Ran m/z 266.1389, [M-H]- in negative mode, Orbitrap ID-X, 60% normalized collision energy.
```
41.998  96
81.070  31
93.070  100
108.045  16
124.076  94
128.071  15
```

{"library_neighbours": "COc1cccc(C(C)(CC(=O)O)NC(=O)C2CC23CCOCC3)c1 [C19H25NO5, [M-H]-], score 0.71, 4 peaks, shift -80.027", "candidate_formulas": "C9H22ClN5O2 (-0.1 ppm), C15H22FNS (+1.8 ppm), C7H18FN7O3 (+2.5 ppm), C12H23F2NOS (-2.5 ppm), C14H21NO4 (-3.3 ppm); 6 CHNOPSFCl formulas within 5 ppm", "formula": "C14H21NO4", "fragments": "124.076 C7H10NO-, 108.045 C6H6NO-, 93.070 C7H9-, 81.070 C6H9-, 41.998 CNO-", "diagnostic_ions": "41.998 = cyanate", "groups": "carboxylic acid; amide; piperidine", "smiles": "O=C(O)C1CCCN(C(=O)C2CC23CCOCC3)C1"}
